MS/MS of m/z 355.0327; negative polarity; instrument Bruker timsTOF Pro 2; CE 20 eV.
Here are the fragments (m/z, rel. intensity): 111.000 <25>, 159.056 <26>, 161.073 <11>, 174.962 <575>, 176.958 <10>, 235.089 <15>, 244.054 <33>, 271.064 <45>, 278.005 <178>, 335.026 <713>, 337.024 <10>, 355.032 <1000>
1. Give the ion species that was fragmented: [M-H]-
2. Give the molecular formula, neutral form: C15H14ClFN2O3S
3. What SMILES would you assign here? CNC(=O)c1cccc(CNS(=O)(=O)c2cccc(Cl)c2F)c1
